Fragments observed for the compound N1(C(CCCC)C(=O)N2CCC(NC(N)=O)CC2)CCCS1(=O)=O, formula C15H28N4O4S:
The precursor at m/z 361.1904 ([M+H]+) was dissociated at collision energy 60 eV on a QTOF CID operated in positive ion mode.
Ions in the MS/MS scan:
69.070=179 (C5H9+)
70.065=164 (C4H8N+)
98.096=151 (C6H12N+)
122.027=95 (C3H8NO2S+)
134.028=999 (C4H8NO2S+)
146.023=94
189.063=200
190.089=133 (C8H16NO2S+)
Ion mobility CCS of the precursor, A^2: 179.6
